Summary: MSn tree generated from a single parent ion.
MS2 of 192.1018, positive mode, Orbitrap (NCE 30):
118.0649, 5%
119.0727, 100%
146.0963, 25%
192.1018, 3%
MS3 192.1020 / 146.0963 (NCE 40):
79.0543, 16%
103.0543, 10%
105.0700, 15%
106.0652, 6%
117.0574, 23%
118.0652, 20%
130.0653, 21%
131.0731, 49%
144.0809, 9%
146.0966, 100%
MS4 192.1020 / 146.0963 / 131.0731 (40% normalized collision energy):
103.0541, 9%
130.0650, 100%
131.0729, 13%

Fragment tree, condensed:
C11H14NO2+, minus CH2O2 gives C10H12N+, minus CH3 gives C9H9N+
ADDUCT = [M+H]+
FORMULA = C11H13NO2
SMILES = CC(C(=O)O)N1CCc2ccccc21
